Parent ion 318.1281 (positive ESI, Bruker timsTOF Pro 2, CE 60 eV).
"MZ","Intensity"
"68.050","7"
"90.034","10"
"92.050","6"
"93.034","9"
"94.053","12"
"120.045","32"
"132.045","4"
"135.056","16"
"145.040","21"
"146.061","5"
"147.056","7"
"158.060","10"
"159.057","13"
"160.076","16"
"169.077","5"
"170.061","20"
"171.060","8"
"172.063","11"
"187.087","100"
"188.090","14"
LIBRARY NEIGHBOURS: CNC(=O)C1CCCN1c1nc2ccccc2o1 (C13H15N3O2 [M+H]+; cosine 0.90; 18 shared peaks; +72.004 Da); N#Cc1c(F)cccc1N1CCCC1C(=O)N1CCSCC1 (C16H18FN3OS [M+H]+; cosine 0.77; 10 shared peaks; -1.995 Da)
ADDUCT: [M+H]+
CANDIDATE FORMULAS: C12H22ClF2NO4 (+0.9 ppm), C16H16F5N (+1.7 ppm), C16H19N3O2S (+3.2 ppm), C13H18ClF2N5 (-3.3 ppm), C15H18F3NO3 (-9.6 ppm); 49 CHNOPSFCl formulas within 10 ppm
FORMULA: C16H19N3O2S
PRECURSOR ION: C16H20N3O2S+
FRAGMENTS: 187.087 C11H11N2O+; 170.061 C11H8NO+; 160.076 C10H10NO+; 159.057 C6H11N2OS+; 145.040 C8H5N2O+; 135.056 C7H7N2O+; 120.045 C7H6NO+; 94.053 C5H6N2+
GROUPS: amide; thioether; benzene ring; pyrrolidine
SMILES: c12ccccc1oc(N1CCCC1C(=O)N1CCSCC1)n2
